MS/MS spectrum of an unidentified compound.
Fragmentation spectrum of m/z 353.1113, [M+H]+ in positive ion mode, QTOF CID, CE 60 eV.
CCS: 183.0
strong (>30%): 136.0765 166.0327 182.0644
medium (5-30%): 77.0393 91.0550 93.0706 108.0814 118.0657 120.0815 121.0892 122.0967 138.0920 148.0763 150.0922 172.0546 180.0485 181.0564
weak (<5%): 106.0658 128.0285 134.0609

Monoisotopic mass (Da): 352.1028. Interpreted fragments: 182.0644 C9H12NOS+, 166.0327 C8H8NOS+, 136.0765 C8H10NO+. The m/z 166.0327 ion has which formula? C8H8NOS+. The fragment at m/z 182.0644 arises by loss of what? C6H9N3OS. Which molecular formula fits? C15H20N4O2S2. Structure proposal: COc1c(C)cnc(CSc2nnc(N3CCOCC3)s2)c1C. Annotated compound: 4-(5-{[(4-methoxy-3,5-dimethylpyridin-2-yl)methyl]sulfanyl}-1,3,4-thiadiazol-2-yl)morpholine.
